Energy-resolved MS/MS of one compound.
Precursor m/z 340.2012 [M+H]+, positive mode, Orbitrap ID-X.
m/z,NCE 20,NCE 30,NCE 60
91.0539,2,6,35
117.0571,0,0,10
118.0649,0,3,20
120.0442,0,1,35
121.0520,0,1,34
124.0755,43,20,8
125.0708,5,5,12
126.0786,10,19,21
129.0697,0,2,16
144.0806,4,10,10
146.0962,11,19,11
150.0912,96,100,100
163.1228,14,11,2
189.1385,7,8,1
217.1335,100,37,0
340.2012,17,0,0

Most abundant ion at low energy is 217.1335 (C13H17N2O+); at high energy it is 150.0912 (C9H12NO+).
Formula	C20H25N3O2
Smiles	CCC(Cc1ccccc1)=NNC(=O)C(C)Nc1ccccc1OC
